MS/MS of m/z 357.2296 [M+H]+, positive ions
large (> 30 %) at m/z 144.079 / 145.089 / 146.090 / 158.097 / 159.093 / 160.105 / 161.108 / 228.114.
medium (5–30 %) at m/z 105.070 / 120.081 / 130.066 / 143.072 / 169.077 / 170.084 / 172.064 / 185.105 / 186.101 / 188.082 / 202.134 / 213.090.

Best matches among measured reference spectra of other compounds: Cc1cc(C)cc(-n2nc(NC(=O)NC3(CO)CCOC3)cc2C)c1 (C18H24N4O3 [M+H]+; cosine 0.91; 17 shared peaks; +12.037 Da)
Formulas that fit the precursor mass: C17H29FN4O3 (-0.1 ppm), C20H28N4O2 (+3.1 ppm), C17H32ClF3N2 (+4.8 ppm), C15H29ClN8 (+5.5 ppm), C15H26F2N8 (-7.1 ppm); 34 CHNOPSFCl formulas within 10 ppm
Based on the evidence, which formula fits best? C20H28N4O2
Top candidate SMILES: Cc1cc(C)cc(-n2nc(NC(=O)NC(C)C3CCOCC3)cc2C)c1
Instrument: Bruker timsTOF Pro 2
Energy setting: 60 eV
Collision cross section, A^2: 201.3
